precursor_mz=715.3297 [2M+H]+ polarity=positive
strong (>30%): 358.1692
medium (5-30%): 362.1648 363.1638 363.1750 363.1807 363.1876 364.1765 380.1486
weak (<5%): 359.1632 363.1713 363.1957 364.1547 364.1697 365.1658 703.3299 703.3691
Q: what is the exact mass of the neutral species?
357.1601
Empirical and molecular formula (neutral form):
C18H20FN5O2
Which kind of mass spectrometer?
Bruker timsTOF Pro 2
CE:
20 eV
CCS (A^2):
262.1
